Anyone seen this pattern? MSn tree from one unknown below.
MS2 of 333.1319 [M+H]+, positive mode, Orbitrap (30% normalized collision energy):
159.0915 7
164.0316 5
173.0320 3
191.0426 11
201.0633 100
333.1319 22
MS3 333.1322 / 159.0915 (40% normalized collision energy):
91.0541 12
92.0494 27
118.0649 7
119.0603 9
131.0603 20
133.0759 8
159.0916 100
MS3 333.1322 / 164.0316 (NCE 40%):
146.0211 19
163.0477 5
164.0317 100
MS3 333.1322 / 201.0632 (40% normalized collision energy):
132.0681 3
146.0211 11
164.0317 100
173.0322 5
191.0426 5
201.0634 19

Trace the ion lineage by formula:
C17H16F3N4+, minus C7H5F3N2 gives C10H11N2+
C17H16F3N4+, minus C8H12FN3 gives C9H4F2N+
C17H16F3N4+, minus C8H8N2 gives C9H8F3N2+
Question: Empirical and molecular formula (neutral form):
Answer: C17H15F3N4
Question: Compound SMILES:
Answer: Cc1nc2ccccc2n1C1CN(c2cc(C(F)(F)F)ccn2)C1
